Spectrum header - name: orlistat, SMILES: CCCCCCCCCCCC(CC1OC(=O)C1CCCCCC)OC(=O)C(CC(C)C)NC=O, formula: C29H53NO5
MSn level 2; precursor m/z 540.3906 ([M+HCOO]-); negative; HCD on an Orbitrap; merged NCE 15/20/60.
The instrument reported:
large: [140.0712, 158.0817]
medium: [44.9977, 266.1760]
